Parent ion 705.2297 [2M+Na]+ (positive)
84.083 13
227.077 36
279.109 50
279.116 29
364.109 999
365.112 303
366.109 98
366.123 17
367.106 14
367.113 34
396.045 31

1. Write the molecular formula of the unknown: C18H19N3O2S
2. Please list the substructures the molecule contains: amide; lactam; benzene ring; thiazole
3. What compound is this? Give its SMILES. O=C(NC(c1nccs1)C1CC1)c1cccc(N2CCCC2=O)c1
4. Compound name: N-[cyclopropyl(1,3-thiazol-2-yl)methyl]-3-(2-oxopyrrolidin-1-yl)benzamide
5. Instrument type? Bruker timsTOF Pro 2
6. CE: 60 eV
7. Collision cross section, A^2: 247.6
